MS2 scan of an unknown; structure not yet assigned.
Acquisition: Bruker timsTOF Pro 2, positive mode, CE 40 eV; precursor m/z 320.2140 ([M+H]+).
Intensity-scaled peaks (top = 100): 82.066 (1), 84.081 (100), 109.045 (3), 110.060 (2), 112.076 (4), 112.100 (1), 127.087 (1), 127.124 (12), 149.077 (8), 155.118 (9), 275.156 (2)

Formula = C18H26FN3O
Smiles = C1C(N(C)C)CCCN1C(=O)NC1CC(c2cccc(F)c2)C1
